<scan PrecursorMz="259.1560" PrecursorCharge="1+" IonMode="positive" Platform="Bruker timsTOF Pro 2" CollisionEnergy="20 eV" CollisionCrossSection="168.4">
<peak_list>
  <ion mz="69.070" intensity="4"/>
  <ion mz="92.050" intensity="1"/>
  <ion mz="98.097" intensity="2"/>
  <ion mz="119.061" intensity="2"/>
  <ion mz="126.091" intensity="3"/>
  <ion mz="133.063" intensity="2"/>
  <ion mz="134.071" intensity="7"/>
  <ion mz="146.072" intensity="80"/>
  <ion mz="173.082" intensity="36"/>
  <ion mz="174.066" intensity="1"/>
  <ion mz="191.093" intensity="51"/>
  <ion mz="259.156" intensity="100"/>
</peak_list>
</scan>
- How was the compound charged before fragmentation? [M+H]+
- Exact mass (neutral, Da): 258.1481
- Which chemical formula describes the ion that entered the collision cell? C14H19N4O+
- Main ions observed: 191.093 C9H11N4O+; 173.082 C9H9N4+; 146.072 C8H8N3+; 134.071 C7H8N3+; 69.070 C5H9+
- Interpret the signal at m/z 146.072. C8H8N3+
- Which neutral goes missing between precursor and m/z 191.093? C5H8
- Based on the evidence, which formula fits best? C14H18N4O
- Ring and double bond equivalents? 8
- Identify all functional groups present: amide, pyrazole
- Structure, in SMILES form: O=C(Cn1cc(-n2cccc2)cn1)NCC1CCC1
